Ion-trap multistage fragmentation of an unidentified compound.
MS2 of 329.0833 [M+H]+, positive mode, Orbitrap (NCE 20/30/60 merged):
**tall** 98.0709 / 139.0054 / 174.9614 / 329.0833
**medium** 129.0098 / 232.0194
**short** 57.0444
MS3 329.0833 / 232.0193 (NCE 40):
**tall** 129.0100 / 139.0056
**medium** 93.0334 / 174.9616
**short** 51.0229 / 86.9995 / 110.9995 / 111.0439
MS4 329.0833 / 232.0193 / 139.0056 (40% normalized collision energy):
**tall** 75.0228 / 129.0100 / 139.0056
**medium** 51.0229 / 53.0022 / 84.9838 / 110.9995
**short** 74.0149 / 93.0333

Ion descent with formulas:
C13H18ClN4O2S+, minus C4H7N3 gives C9H11ClNO2S+
Question: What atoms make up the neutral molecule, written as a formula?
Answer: C13H17ClN4O2S
Question: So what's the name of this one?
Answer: 4-Chloro-N-[2-(3,5-dimethyl-[1,2,4]triazol-1-yl)-propyl]-benzenesulfonamide
Question: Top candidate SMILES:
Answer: Cc1nc(C)n(C(C)CNS(=O)(=O)c2ccc(Cl)cc2)n1
